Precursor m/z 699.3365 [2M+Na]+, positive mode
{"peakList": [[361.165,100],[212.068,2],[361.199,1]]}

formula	C19H22N4O2
smiles	n1nc(CNC(=O)COc2cc(C(C)C)ccc2C)n2ccccc12
name	2-[2-methyl-5-(propan-2-yl)phenoxy]-N-({[1,2,4]triazolo[4,3-a]pyridin-3-yl}methyl)acetamide
instrument	Bruker timsTOF Pro 2
collision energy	40 eV
ccs	258.1
